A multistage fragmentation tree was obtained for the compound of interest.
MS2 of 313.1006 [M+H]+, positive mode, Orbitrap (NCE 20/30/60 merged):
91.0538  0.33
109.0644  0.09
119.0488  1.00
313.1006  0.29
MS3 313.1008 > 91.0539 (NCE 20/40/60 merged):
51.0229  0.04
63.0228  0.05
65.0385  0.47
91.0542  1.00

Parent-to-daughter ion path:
C17H17N2O2S+ -(C10H10N2O2S)-> C7H7+
Elemental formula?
C17H16N2O2S
Tentative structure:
CCOc1ccc2nc(NC(=O)c3ccccc3C)sc2c1
